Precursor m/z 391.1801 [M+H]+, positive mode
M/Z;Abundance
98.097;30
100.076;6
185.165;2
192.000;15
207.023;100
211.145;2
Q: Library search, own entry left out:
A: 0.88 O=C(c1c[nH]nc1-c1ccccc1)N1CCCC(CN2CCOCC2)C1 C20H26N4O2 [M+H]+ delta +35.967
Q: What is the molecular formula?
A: C19H26N4O3S
Q: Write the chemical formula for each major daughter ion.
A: 192.000 C8H4N2O2S+, 100.076 C5H10NO+, 98.097 C6H12N+
Q: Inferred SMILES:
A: COc1cccc2sc(NC(=O)N3CCC(CN4CCOCC4)CC3)nc12
Q: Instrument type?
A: Bruker timsTOF Pro 2
Q: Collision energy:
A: 40 eV
Q: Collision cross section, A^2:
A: 194.9
